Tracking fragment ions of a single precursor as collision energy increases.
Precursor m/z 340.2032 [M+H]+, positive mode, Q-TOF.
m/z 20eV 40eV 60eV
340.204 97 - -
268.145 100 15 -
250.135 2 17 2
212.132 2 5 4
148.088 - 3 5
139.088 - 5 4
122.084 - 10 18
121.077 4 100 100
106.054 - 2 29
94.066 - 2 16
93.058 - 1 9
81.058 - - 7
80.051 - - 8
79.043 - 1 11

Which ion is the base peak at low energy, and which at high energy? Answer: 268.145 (C16H18N3O+) and 121.077 (C7H9N2+), respectively.
fragments	268.145 C16H18N3O+, 250.135 C16H16N3+, 121.077 C7H9N2+, 106.054 C6H6N2+, 94.066 C6H8N+, 79.043 C5H5N+
formula	C20H25N3O2
smiles	CN(C)c1ccnc(C(=O)N2CC(c3ccccc3)OCC2(C)C)c1
